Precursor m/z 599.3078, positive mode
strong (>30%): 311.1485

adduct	[2M+Na]+
formula	C15H20N4O2
fragments	311.1485 C15H20N4NaO2+
instrument	Bruker timsTOF Pro 2
collision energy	20 eV
ccs	233.7
